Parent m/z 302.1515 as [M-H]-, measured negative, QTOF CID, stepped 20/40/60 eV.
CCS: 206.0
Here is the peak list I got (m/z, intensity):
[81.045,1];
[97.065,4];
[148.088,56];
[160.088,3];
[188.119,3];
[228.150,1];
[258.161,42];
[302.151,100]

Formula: C16H21N3O3
Smiles: Cc1cc(N2CC3COCCC3(C(=O)O)C2)nc(C2CC2)n1
